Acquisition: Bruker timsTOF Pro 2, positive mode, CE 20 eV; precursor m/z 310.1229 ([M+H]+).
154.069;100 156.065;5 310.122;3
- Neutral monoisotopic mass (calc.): 309.1147
- Formula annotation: C14H19N3O3S
- Fragment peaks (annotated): 154.069 C8H12NS+
- Best-matching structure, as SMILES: CCOc1cc(C(=O)NC(C)(CC)c2nc(C)cs2)on1
- Putative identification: 3-ethoxy-N-[2-(4-methyl-1,3-thiazol-2-yl)butan-2-yl]-1,2-oxazole-5-carboxamide
